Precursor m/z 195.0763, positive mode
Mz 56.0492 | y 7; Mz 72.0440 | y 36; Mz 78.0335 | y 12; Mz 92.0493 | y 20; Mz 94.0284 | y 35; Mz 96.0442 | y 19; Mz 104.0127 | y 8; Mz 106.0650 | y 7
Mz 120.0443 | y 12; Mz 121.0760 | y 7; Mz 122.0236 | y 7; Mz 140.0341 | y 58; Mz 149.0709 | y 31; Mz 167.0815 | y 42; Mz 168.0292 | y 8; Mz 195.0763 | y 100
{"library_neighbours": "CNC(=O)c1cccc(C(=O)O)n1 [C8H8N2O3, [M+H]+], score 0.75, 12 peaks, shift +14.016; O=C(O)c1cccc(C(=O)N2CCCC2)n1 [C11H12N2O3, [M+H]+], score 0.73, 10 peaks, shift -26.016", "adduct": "[M+H]+", "neutral_mass": "194.0691", "formula": "C9H10N2O3", "fragments": "167.0815 C8H11N2O2+, 149.0709 C8H9N2O+, 120.0443 C7H6NO+, 96.0442 C5H6NO+, 94.0284 C5H4NO+, 92.0493 C6H6N+, 78.0335 C5H4N+, 72.0440 C3H6NO+", "smiles": "CN(C)C(=O)c1cccc(C(=O)O)n1", "instrument": "Orbitrap ID-X", "collision_energy": "NCE 20/30/60 merged"}
